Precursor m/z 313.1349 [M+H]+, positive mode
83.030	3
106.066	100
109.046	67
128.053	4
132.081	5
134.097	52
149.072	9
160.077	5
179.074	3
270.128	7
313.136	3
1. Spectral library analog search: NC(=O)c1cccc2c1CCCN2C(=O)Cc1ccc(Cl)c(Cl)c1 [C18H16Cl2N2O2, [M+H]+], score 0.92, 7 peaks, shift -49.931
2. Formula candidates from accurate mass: C18H17FN2O2 (+0.7 ppm), C8H15F3N8O2 (+2.0 ppm), C8H18F2N8OS (-5.2 ppm); 40 CHNOPSFCl formulas within 10 ppm
3. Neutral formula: C18H17FN2O2
4. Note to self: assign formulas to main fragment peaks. 132.081 C9H10N+; 109.046 C7H6F+
5. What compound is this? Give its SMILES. NC(=O)c1cccc2c1CCCN2C(=O)Cc1ccccc1F
6. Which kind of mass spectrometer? Bruker timsTOF Pro 2
7. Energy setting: 40 eV
8. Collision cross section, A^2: 240.3
